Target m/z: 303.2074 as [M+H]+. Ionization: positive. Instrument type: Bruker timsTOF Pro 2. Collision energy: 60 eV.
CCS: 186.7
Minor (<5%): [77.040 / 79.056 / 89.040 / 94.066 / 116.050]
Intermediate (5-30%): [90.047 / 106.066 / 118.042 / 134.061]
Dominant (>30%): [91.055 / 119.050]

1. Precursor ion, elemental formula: C18H27N2O2+
2. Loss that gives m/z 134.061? C10H19NO
3. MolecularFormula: C18H26N2O2
4. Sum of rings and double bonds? 7
5. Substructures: amide; alcohol; tertiary amine; benzene ring; pyrrolidine
6. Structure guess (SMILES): C1CC12CN(Cc1cccc(C(=O)NCC(C)C)c1)CC2O
